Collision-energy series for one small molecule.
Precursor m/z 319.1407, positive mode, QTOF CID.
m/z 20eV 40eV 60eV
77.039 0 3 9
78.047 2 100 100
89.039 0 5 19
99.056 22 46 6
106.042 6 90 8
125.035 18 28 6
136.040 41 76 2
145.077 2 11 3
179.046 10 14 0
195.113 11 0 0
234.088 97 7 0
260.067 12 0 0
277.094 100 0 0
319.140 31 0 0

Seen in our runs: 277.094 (C12H13N4O4+) tops the low-energy scan, 78.047 (C6H6+) tops the high-energy scan.
Question: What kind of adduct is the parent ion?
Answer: [M+H]+
Question: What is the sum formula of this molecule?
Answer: C15H18N4O4
Question: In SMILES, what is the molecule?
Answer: Cc1cc(NC(=O)N(Cc2ccc([N+](=O)[O-])cc2)C(C)C)no1
Question: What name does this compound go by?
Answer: 3-(5-methyl-1,2-oxazol-3-yl)-1-[(4-nitrophenyl)methyl]-1-(propan-2-yl)urea
